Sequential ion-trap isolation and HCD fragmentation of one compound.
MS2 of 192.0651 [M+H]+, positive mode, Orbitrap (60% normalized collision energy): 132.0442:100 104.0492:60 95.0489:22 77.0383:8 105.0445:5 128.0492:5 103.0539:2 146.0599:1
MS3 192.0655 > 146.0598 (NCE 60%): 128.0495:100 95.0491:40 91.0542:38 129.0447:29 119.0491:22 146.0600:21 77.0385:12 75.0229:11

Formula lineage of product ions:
C10H10NO3+ -(CH2O2)-> C9H8NO+
Q: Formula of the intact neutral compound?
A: C10H9NO3
Q: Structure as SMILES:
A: O=C(O)CC1NC(=O)c2ccccc21
